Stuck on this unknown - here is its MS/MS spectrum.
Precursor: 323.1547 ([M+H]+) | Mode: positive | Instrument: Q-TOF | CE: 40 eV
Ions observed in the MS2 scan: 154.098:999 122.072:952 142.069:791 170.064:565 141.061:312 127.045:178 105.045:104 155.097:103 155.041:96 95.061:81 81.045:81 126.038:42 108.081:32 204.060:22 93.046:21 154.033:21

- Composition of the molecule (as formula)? C15H22N4O2S
- Annotation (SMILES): COCc1nc(C)cc(NC(CO)c2csc(C(C)C)n2)n1
